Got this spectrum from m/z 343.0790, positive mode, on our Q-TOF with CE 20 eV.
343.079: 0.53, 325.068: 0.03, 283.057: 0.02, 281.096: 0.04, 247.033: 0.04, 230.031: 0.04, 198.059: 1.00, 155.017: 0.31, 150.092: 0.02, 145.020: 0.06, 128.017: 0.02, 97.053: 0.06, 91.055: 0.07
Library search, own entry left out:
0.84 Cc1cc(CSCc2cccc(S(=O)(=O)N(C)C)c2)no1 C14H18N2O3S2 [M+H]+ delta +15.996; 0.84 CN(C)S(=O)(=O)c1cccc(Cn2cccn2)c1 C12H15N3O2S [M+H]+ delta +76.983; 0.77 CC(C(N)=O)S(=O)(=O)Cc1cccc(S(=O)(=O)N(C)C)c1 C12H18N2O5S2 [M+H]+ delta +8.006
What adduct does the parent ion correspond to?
[M+H]+
Which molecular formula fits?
C14H18N2O4S2
Precursor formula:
C14H19N2O4S2+
Annotated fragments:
198.059 C9H12NO2S+, 155.017 C7H7O2S+, 91.055 C7H7+
Report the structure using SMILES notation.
Cc1cc(CS(=O)Cc2cccc(S(=O)(=O)N(C)C)c2)no1
Identity:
N,N-dimethyl-3-{[(5-methyl-1,2-oxazol-3-yl)methanesulfinyl]methyl}benzene-1-sulfonamide
